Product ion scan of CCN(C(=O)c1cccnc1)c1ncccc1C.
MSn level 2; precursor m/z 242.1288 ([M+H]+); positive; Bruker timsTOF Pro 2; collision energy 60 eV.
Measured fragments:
(65.039,127); (77.039,107) C6H5+; (78.035,647) C5H4N+; (79.042,511) C5H5N+; (80.050,483) C5H6N+; (92.050,999) C6H6N+; (105.045,111) C6H5N2+; (115.055,213); (117.058,157) C8H7N+; (119.061,109) C7H7N2+; (130.065,105); (140.050,133); (141.058,332); (155.061,156); (157.076,306); (167.061,193); (168.068,886); (184.088,246) C11H10N3+; (185.072,553)
